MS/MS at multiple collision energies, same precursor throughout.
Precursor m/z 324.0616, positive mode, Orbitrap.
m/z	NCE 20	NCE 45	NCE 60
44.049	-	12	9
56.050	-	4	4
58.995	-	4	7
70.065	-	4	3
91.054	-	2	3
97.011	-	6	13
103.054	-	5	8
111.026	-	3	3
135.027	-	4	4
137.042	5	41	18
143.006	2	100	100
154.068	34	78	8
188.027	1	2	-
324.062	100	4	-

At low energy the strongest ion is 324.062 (C16H16ClFNOS+), but at high energy 143.006 (C7H5ClF+) outgrows it.
1. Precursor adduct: [M+H]+
2. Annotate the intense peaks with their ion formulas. 154.068 C8H12NS+; 143.006 C7H5ClF+; 137.042 C8H9S+; 97.011 C5H5S+; 44.049 C2H6N+
3. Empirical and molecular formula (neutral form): C16H15ClFNOS
4. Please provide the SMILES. c1ccc(F)c(CC(=O)N2CCC(c3ccsc3)C2)c1Cl
